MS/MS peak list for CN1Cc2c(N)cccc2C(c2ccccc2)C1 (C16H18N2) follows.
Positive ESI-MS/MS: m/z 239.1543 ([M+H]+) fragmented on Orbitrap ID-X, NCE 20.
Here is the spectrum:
up to 5% at m/z 130.0653 [C9H8N+], 210.1281 [C15H16N+], 120.0809 [C8H10N+].
5 to 30% at m/z 196.1123 [C14H14N+], 44.0496 [C2H6N+], 208.1124 [C15H14N+], 91.0543 [C7H7+].
over 30% at m/z 239.1546 [C16H19N2+].
